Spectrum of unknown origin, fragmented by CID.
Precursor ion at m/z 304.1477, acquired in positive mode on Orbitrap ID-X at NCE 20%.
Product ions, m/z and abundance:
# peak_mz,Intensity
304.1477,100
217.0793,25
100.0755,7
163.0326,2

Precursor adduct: [M+H]+. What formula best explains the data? C16H21N3OS. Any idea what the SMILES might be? OC1CCN(C2CCN(c3nc4ccccc4s3)CC2)C1.
